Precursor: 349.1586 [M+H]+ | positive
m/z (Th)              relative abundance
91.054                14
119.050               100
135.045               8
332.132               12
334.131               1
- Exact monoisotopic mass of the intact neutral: 348.1508
- Based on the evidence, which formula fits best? C18H24N2O3S
- Product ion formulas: 332.132 C18H22NO3S+; 119.050 C8H7O+; 91.054 C7H7+
- Annotation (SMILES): CC1(C)C2CCC13CS(=O)(=O)N(Cc1cccc(C(N)=O)c1)C3C2
- So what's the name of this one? 3-{[(1S,5R,7R)-10,10-dimethyl-3,3-dioxo-3lambda6-thia-4-azatricyclo[5.2.1.0,1,5]decan-4-yl]methyl}benzamide
- MS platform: Bruker timsTOF Pro 2
- Which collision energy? 40 eV
- CCS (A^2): 177.6
